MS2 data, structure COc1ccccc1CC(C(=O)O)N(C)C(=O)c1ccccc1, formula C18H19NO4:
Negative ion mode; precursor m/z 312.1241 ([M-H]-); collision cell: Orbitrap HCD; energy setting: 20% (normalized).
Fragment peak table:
134.061   100; 312.122   97; 146.061   72; 177.056   27; 106.042   26; 268.133   14; 121.066   5; 147.069   4; 253.110   3; 131.038   3; 165.056   2
